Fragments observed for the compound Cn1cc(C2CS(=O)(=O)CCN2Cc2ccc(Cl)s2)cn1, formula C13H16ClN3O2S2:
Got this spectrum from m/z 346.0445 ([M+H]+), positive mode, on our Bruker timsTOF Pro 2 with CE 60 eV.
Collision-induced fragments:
68.9804 21
78.9416 66
83.0615 38
87.0006 107
94.9955 55
96.0034 34
130.9723 999
Collision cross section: 177.9
